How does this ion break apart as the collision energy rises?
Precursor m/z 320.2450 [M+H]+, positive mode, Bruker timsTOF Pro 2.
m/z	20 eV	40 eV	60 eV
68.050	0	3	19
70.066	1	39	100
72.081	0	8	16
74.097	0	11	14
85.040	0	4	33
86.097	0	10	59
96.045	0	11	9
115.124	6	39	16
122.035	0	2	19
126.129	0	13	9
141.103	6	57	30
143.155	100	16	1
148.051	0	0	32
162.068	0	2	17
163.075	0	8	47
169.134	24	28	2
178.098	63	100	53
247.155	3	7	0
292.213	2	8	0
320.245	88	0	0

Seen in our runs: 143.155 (C8H19N2+) tops the low-energy scan, 70.066 (C4H8N+) tops the high-energy scan.
Formula	C17H29N5O
Smiles	CCN(CC)C1CCN(C(=O)Nc2cnc(C(C)(C)C)nc2)C1
